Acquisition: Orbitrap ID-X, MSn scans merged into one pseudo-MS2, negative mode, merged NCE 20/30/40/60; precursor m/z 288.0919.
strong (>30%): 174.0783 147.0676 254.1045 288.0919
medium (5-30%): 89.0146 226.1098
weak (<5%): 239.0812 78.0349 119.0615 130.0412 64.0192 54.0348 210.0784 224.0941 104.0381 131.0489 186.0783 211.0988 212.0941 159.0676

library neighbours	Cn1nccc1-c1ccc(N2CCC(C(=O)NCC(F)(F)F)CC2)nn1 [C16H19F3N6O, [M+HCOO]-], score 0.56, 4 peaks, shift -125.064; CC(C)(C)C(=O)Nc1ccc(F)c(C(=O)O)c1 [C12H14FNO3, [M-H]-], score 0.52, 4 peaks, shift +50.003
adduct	[M-H]-
formula	C13H15N5OS
fragments	254.1045 C13H12N5O-, 239.0812 C12H9N5O-, 226.1098 C12H12N5-, 174.0783 C8H8N5-, 147.0676 C7H7N4-, 119.0615 C7H7N2-, 89.0146 C5HN2-, 78.0349 C5H4N-
smiles	Cc1nc(-c2ccnc(NC(=O)CC3CSC3)c2)n[nH]1
